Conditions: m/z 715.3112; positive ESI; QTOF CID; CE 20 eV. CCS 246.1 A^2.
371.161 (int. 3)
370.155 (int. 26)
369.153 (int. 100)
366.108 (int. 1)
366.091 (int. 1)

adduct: [2M+Na]+
neutral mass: 346.1617
formula: C15H21F3N4O2
